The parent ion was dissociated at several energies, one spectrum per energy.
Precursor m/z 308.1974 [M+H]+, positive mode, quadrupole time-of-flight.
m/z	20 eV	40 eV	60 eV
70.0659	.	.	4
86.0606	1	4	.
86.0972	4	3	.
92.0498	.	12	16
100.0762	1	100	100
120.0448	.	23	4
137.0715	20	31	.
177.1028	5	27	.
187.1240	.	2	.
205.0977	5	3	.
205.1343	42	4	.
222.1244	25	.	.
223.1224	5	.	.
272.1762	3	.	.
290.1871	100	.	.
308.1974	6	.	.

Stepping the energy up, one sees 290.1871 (C16H24N3O2+) lose its lead to 100.0762 (C5H10NO+).
- Write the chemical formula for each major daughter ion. 290.1871 C16H24N3O2+, 222.1244 C11H16N3O2+, 205.1343 C12H17N2O+, 177.1028 C10H13N2O+, 137.0715 C7H9N2O+, 120.0448 C7H6NO+, 100.0762 C5H10NO+, 92.0498 C6H6N+
- Which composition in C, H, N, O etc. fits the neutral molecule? C16H25N3O3
- Structure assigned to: N-[(2S)-3-hydroxy-3-methylbutan-2-yl]-5-[(morpholin-4-yl)methyl]pyridine-2-carboxamide
- Inferred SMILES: CC(NC(=O)c1ccc(CN2CCOCC2)cn1)C(C)(C)O
